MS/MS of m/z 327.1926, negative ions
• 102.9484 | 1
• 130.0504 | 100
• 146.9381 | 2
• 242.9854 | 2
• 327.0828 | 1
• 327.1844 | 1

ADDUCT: [M-H]-
CANDIDATE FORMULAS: C16H28N2O5 (+0.2 ppm), C22H26F2 (-1.2 ppm), C11H29ClN6O3 (+2.8 ppm); 15 CHNOPSFCl formulas within 5 ppm
FORMULA: C16H28N2O5
SMILES: CCCCOC1CC(NC(=O)N2CCOC(C(=O)O)C2)C1(C)C
INSTRUMENT: Orbitrap ID-X
COLLISION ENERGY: 30% (normalized)
